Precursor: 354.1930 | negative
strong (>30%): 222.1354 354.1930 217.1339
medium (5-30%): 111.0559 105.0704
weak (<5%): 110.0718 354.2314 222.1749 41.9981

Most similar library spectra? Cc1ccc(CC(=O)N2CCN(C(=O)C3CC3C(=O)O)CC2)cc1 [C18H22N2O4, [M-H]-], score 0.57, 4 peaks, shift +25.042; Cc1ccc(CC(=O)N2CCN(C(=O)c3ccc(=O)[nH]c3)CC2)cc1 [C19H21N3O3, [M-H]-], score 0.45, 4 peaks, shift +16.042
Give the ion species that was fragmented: [M-H]-
Candidate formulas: C16H29ClF3N3 (+0.2 ppm), C19H33NOS2 (-0.2 ppm), C19H25N5O2 (-1.5 ppm), C16H31F2NO3S (+2.8 ppm); 17 CHNOPSFCl formulas within 5 ppm
Give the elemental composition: C19H25N5O2
Assigned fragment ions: 222.1354 C10H16N5O-, 217.1339 C13H17N2O-, 111.0559 C5H7N2O-, 105.0704 C8H9-
Canonical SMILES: C(C(=O)N1CCN(C(=O)Nc2cc(C)nn2C)CC1)c1ccc(C)cc1
Instrument: Orbitrap ID-X
CE: NCE 20%
